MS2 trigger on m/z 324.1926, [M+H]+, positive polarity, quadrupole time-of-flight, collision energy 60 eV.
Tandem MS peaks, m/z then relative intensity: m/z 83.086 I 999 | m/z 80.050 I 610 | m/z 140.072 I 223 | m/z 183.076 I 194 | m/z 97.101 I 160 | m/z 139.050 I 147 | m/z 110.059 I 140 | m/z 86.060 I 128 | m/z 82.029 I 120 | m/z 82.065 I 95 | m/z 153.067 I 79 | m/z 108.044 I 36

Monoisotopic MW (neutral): 323.1845
Looking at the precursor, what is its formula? C16H26N3O4+
Peak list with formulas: 183.076 C8H11N2O3+, 139.050 C6H7N2O2+, 97.101 C7H13+, 83.086 C6H11+, 80.050 C5H6N+
Ion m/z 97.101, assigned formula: C7H13+
To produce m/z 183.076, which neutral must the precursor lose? C8H15NO
What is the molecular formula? C16H25N3O4
Q: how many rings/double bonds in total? 6
Groups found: amide; methoxy; pyrimidine
Structure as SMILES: C(=O)(CC1(C)CCCC1)NCc1cn(CCOC)c(=O)[nH]c1=O
Identify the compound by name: N-{[1-(2-methoxyethyl)-2,4-dioxo-1,2,3,4-tetrahydropyrimidin-5-yl]methyl}-2-(1-methylcyclopentyl)acetamide
